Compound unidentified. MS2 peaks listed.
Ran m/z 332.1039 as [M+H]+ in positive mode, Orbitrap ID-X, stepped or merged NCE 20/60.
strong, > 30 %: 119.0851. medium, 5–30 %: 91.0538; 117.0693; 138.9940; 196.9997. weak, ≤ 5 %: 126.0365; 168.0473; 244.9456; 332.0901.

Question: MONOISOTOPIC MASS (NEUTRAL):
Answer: 331.0975
Question: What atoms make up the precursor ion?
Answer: C18H19ClNO3+
Question: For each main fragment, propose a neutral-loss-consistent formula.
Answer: 138.9940 C7H4ClO+; 119.0851 C9H11+; 91.0538 C7H7+
Question: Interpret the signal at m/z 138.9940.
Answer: C7H4ClO+
Question: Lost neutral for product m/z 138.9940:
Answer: C11H15NO2
Question: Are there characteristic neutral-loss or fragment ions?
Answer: 91.0538 = benzyl/tropylium
Question: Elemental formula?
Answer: C18H18ClNO3
Question: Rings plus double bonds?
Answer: 10
Question: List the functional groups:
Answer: ester; amide; benzene ring; aryl chloride
Question: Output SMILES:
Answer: Cc1ccc(C(C)NC(=O)COC(=O)c2cccc(Cl)c2)cc1
